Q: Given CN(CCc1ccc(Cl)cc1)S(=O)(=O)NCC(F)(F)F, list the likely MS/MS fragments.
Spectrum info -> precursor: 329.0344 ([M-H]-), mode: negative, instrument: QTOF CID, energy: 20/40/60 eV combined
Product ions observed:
63.9613:2% <O2S->; 64.9692:2% <HO2S->; 93.9962:36% <CH4NO2S->; 143.9935:20% <C2H4F2NO2S->; 171.0050:100%; 191.0112:61%; 329.0339:11% <C11H13ClF3N2O2S->
Ion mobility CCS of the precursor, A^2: 177.7
